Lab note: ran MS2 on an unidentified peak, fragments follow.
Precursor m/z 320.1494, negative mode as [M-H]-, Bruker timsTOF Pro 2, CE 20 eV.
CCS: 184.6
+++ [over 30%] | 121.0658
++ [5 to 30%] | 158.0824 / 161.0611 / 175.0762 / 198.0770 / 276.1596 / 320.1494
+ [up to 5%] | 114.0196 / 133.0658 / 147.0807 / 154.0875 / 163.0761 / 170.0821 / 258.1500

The [M-H]- assignment implies a neutral mass of 320.1494 + 1.0073 = 321.1567 Da.
Candidates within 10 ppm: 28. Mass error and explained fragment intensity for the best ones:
C11H24N5O4P +0.3 ppm, 90%
C10H20FN7O4 +1.9 ppm, 94%
C15H25F2NO2S -2.3 ppm, 88%
C17H23NO5 -2.9 ppm, 100%
C10H23N7O3S -5.1 ppm, 100%
Parsimony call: C17H23NO5 (-2.9 ppm, RDBE 7) beats C10H23N7O3S, which covers the fragments equally but needs more heteroatom kinds.
Key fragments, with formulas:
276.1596 C16H22NO3-, loss of carbon dioxide (CO2)
198.0770 C9H12NO4-, loss of C8H10O
175.0762 C11H11O2-, loss of C6H11NO3
163.0761 C10H11O2-, loss of C7H11NO3
161.0611 C10H9O2-, loss of C7H13NO3
158.0824 C7H12NO3-, loss of C10H10O2
121.0658 C8H9O-, loss of C9H13NO4
Identified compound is 2-[2-(2,4-dimethylphenoxy)-N-(oxan-4-yl)acetamido]acetic acid; C17H23NO5; c1(OCC(=O)N(CC(=O)O)C2CCOCC2)ccc(C)cc1C
